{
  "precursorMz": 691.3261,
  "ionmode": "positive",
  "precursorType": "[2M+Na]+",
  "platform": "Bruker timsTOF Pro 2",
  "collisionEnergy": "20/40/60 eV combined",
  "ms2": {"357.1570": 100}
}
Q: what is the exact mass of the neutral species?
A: 334.1681
Q: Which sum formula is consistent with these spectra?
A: C21H22N2O2
Q: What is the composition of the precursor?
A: C42H44N4NaO4+
Q: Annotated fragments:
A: 357.1570 C21H22N2NaO2+
